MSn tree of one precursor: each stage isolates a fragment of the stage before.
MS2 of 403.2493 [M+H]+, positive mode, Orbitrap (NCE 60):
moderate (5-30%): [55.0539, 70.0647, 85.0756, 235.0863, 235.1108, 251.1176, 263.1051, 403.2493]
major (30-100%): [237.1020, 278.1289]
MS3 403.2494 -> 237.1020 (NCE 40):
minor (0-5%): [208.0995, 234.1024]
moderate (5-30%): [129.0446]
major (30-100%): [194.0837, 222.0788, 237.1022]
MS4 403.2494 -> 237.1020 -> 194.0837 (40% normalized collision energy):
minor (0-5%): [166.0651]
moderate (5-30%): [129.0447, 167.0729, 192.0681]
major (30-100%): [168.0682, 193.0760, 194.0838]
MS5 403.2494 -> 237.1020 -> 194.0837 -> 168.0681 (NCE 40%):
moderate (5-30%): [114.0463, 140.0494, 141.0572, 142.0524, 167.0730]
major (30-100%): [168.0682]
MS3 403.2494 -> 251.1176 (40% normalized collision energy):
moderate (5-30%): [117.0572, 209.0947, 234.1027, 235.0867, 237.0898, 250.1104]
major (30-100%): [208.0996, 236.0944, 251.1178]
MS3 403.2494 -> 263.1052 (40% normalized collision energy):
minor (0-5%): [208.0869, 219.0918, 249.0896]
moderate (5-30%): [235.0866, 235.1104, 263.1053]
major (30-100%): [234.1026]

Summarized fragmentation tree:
C25H31N4O+ -(C10H18N2)-> C15H13N2O+ -(C2H3O)-> C13H10N2+ -(C2H2)-> C11H8N2+
C25H31N4O+ -(C9H18N)-> C16H13N3O+
- Which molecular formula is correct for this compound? C25H30N4O
- Top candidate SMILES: COc1ccc(-c2nc(N3CCN(C4CCCCC4)CC3)c3ccccc3n2)cc1
